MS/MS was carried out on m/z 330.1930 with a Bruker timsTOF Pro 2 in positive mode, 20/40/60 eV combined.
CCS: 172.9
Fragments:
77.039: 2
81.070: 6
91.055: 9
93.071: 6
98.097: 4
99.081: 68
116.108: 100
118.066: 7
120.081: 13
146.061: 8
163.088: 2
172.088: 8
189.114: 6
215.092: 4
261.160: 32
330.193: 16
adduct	[M+H]+
fragments	261.160 C15H21N2O2+, 116.108 C6H14NO+, 99.081 C6H11O+
diagnostic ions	91.055 = benzyl/tropylium
formula	C17H23N5O2
rdbe	9
groups	urea, benzene ring
smiles	CC(NC(=O)NCc1ccc(Cn2cncn2)cc1)C1CCCO1
